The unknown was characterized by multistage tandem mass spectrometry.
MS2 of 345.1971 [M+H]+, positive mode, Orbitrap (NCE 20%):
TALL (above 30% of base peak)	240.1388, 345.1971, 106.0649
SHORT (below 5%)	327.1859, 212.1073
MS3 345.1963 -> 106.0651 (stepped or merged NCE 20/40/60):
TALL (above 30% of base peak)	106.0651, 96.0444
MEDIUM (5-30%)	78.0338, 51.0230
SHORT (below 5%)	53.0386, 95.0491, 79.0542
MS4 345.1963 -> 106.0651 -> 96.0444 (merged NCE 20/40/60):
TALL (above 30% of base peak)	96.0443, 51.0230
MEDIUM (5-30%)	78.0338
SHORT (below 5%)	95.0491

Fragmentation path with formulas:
C23H25N2O+ -(C16H17NO)-> C7H8N+
1. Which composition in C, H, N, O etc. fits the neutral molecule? C23H24N2O
2. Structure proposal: CC(CCc1ccccn1)(CCc1ccccn1)C(=O)c1ccccc1
